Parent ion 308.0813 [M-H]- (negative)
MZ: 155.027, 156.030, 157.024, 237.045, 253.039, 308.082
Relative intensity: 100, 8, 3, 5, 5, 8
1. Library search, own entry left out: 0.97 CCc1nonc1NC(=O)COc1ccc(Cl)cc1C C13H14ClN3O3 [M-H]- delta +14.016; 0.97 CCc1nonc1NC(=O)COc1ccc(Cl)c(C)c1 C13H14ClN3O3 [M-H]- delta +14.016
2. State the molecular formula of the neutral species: C14H16ClN3O3
3. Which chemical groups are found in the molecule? amide; benzene ring; aryl chloride
4. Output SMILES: CCc1nonc1NC(=O)COc1cc(C)c(Cl)c(C)c1
5. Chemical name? 2-(4-chloro-3,5-dimethylphenoxy)-N-(4-ethyl-1,2,5-oxadiazol-3-yl)acetamide
6. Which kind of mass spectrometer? Bruker timsTOF Pro 2
7. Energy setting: stepped 20/40/60 eV
8. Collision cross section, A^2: 172.5
